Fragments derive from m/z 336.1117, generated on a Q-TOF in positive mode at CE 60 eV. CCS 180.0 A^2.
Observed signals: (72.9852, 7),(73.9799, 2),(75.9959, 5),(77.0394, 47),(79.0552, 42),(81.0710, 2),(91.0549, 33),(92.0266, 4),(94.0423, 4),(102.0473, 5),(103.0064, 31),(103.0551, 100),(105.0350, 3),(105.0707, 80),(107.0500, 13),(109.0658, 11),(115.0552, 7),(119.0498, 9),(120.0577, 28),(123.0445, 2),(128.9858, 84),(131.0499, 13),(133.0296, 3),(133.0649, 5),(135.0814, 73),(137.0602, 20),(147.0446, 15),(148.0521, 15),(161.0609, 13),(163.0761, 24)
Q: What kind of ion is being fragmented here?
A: [M+H]+
Q: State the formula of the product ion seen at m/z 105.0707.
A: C8H9+
Q: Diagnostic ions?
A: 107.0500 = hydroxybenzyl; 91.0549 = benzyl/tropylium; 77.0394 = phenyl
Q: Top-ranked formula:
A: C16H18ClN3O3
Q: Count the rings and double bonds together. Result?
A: 9
Q: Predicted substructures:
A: amide, methoxy, benzene ring, pyrazole, aryl chloride
Q: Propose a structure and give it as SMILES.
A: CCn1ncc(Cl)c1C(=O)NC1COc2cc(OC)ccc2C1
